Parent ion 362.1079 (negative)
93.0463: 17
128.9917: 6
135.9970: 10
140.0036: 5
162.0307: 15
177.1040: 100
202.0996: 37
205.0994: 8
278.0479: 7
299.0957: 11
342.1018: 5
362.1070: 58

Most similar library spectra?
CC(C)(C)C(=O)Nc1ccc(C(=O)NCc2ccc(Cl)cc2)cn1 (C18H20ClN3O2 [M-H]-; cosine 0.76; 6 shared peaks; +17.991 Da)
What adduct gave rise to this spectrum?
[M-H]-
Formulas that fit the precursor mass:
C18H19ClFN3O2 (+0.5 ppm), C19H23ClNO2P (-0.9 ppm), C14H17F4N5S (+3.0 ppm), C22H13N5O (+8.7 ppm), C11H26NO8PS (+9.6 ppm); 92 CHNOPSFCl formulas within 10 ppm
What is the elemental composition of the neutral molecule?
C18H19ClFN3O2
Precursor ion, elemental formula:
C18H18ClFN3O2-
Please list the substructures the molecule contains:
amide; benzene ring; pyridine; aryl fluoride; aryl chloride
Structure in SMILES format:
CC(C)(C)C(=O)Nc1ccc(C(=O)NCc2ccc(Cl)cc2F)cn1
Compound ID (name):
N-[(4-chloro-2-fluorophenyl)methyl]-6-(2,2-dimethylpropanamido)pyridine-3-carboxamide
Which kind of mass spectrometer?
Bruker timsTOF Pro 2
Energy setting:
40 eV
CCS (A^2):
198.9
